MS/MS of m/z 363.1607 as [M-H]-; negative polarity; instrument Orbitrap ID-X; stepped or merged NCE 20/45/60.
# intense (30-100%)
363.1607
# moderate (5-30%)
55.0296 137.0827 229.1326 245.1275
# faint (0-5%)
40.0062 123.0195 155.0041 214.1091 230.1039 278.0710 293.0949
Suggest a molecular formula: C16H24N6O2S
Molecular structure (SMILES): CC(C)c1nnc(CNc2ccc(S(=O)(=O)N3CCCC3)cn2)n1C
What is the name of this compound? N-{[4-methyl-5-(propan-2-yl)-4H-1,2,4-triazol-3-yl]methyl}-5-(pyrrolidine-1-sulfonyl)pyridin-2-amine
